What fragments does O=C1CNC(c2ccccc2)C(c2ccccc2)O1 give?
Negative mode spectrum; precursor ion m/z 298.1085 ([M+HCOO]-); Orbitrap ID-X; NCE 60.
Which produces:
> 146.060 100
> 131.037 92
> 91.055 75
> 41.998 24
